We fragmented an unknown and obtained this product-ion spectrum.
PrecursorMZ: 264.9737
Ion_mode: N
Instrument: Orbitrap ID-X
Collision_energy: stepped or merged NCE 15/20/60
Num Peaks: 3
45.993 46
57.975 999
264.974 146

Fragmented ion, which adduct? [M-H]-. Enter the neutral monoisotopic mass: 265.9820. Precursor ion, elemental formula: C10H5N2O3S2-. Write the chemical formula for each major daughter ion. 57.975 CNS-; 45.993 NO2-. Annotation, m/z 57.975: CNS-. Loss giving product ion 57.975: C9H5NO3S. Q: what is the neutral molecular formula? C10H6N2O3S2. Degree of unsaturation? 9. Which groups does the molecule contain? lactam; nitro; thioether; benzene ring. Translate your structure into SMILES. O=C1NC(=S)SC1=Cc1ccccc1[N+](=O)[O-].
